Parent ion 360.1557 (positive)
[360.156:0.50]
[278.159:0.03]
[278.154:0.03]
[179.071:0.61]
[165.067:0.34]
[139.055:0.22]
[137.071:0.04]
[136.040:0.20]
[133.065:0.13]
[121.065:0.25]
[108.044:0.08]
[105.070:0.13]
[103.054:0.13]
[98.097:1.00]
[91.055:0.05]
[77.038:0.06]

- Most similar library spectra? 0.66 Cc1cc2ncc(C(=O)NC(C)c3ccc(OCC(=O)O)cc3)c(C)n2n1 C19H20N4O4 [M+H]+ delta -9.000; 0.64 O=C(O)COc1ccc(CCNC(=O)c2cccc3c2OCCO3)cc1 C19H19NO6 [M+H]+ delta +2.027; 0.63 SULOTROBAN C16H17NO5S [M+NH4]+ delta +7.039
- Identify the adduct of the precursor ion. [M+H]+
- Formula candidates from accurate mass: C18H21N3O5 (+0.8 ppm), C11H21N9O3S (-1.1 ppm), C14H25F3NO4P (+3.0 ppm), C16H18FN7O2 (-6.1 ppm), C12H26ClN3O7 (+6.9 ppm); 71 CHNOPSFCl formulas within 10 ppm
- Chemical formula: C18H21N3O5
- Which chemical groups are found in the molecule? carboxylic acid, amide, benzene ring
- Annotated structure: c1(C)c(C)nn(C)c(=O)c1C(=O)NCCc1ccc(OCC(=O)O)cc1
- Which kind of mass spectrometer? Bruker timsTOF Pro 2
- Which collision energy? 20/40/60 eV combined
- Collision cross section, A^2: 179.0
